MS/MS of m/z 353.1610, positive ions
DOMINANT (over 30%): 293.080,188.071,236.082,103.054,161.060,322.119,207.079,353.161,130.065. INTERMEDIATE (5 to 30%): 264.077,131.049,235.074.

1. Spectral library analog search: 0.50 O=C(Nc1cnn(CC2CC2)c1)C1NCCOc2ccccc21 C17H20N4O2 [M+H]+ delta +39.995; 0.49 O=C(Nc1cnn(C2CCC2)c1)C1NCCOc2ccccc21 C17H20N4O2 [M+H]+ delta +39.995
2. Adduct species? [M+H]+
3. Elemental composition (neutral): C19H20N4O3
4. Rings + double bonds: 12
5. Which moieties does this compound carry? aniline nitrogen; urea; benzene ring
6. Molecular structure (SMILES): CNC(=O)N1N=C(c2ccc(N)cc2)c2cc3c(cc2CC1C)OCO3
7. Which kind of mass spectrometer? Orbitrap ID-X, MSn scans merged into one pseudo-MS2
8. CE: stepped or merged NCE 20/30/40/45/60
